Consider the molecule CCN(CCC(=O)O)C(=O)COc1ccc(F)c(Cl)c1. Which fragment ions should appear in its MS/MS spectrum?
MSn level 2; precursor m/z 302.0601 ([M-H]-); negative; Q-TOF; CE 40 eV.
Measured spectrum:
109.010 64 C6H2FO-
116.071 21 C5H10NO2-
136.057 76
144.987 999 C6H3ClFO-
172.034 254 C8H8ClFN-
